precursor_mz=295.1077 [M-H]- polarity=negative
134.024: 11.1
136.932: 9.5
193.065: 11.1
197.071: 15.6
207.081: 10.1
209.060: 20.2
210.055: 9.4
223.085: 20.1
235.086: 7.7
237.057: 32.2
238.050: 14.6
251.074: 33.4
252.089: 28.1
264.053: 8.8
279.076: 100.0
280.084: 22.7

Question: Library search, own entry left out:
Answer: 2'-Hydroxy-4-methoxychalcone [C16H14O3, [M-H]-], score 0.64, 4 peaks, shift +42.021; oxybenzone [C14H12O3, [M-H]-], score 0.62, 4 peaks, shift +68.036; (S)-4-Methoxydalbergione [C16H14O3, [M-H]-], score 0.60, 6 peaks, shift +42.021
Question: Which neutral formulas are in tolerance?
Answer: C9H20N4O5S (-1.6 ppm), C10H21FN4OS2 (+3.0 ppm), C9H17F5N2O3 (-3.2 ppm), C17H16N2O3 (-3.8 ppm), C8H18FN6O3P (-4.1 ppm); 19 CHNOPSFCl formulas within 5 ppm
Question: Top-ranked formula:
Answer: C17H16N2O3
Question: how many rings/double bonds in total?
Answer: 11
Question: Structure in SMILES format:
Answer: COc1ccc(-c2c(-c3ccc(O)cc3O)n[nH]c2C)cc1
Question: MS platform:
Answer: Orbitrap ID-X
Question: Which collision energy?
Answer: NCE 60
